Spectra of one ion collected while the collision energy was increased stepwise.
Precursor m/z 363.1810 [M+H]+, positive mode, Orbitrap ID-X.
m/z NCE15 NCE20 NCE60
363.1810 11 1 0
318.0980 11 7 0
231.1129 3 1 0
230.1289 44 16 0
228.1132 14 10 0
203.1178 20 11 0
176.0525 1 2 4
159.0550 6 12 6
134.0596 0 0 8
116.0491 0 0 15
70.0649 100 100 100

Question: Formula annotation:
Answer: C21H22N4O2
Question: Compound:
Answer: N-(4-methylphenyl)-2-[3-(2-methylphenyl)-1,2,4-oxadiazol-5-yl]pyrrolidine-1-carboxamide
Question: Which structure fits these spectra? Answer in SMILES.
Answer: Cc1ccccc1-c1noc(C2CCCN2C(=O)Nc2ccc(C)cc2)n1
